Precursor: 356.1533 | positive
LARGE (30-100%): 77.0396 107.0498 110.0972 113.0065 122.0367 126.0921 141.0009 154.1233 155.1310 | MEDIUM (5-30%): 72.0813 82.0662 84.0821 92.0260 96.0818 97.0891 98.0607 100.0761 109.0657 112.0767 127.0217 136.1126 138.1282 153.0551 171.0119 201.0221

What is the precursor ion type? [M+H]+
Give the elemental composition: C17H25NO5S
Key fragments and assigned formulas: 155.1310 C9H17NO+; 141.0009 C6H5O2S+; 126.0921 C7H12NO+; 107.0498 C7H7O+; 77.0396 C6H5+
Any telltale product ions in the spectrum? 77.0396 = phenyl
Putative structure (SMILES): O(C)c1cccc(OC)c1S(=O)(=O)N1CC(C)(C)OC2CCCC21
Proper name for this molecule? (4aR,7aR)-4-(2,6-dimethoxybenzenesulfonyl)-2,2-dimethyl-octahydrocyclopenta[b][1,4]oxazine
Which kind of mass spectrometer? Bruker timsTOF Pro 2
Which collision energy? 40 eV
Collision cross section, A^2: 176.3
